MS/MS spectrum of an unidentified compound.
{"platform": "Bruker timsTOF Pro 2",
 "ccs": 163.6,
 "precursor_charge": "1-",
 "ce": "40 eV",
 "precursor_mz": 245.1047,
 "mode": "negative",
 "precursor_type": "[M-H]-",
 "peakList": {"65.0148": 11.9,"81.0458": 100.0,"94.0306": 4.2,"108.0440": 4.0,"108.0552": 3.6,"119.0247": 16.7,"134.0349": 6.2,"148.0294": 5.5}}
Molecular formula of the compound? C12H14N4O2. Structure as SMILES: COc1ccc(CNC(=O)c2cc(C)n[nH]2)cn1.
